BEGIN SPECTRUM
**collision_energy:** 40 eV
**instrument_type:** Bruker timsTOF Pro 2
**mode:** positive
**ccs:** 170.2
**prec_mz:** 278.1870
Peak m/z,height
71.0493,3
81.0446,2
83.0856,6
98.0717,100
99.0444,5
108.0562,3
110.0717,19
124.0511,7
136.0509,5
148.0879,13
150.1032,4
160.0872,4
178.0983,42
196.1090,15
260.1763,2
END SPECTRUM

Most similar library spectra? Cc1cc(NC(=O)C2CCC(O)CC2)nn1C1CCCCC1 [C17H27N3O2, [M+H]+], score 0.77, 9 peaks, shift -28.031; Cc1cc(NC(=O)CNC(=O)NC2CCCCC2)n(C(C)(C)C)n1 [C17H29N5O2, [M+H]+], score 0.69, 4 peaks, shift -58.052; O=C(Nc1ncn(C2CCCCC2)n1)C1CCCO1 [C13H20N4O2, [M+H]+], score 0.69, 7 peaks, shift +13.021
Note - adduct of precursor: [M+H]+
Formula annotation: C15H23N3O2
Assigned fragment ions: 196.1090 C9H14N3O2+; 178.0983 C9H12N3O+; 148.0879 C8H10N3+; 136.0509 C6H6N3O+; 124.0511 C5H6N3O+; 110.0717 C5H8N3+; 98.0717 C4H8N3+; 83.0856 C6H11+
Fragment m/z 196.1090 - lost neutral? C6H10
Enter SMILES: N(C(=O)C1CCOC1)c1cc(C)n(C2CCCCC2)n1
Compound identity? (3S)-N-(1-cyclohexyl-5-methyl-1H-pyrazol-3-yl)oxolane-3-carboxamide
